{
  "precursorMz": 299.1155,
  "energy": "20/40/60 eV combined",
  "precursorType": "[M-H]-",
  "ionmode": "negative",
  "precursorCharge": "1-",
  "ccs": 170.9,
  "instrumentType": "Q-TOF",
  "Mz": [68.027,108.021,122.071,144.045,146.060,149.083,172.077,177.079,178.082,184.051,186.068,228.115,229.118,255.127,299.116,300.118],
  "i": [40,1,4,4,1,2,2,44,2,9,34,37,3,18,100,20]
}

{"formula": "C15H16N4O3", "smiles": "O=C(O)c1cccc(C(=O)N2CCCC2Cn2cncn2)c1"}
